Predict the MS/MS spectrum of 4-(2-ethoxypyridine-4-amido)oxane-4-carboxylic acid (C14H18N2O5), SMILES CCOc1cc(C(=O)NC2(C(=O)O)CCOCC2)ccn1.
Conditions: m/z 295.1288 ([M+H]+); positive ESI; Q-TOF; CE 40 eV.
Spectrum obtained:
122.0245 100 C6H4NO2+
139.0513 58 C6H7N2O2+
203.0820 42 C11H11N2O2+
191.0822 30 C10H11N2O2+
221.0931 28 C11H13N2O3+
94.0295 23 C5H4NO+
82.0656 21 C5H8N+
175.0874 17 C10H11N2O+
163.0870 16 C9H11N2O+
121.0406 15 C6H5N2O+
186.0563 14 C11H8NO2+
175.0508 9 C9H7N2O2+
193.0977 8 C10H13N2O2+
100.0762 8 C5H10NO+
158.0615 6
185.0718 5 C11H9N2O+
Ion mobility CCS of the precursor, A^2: 172.7
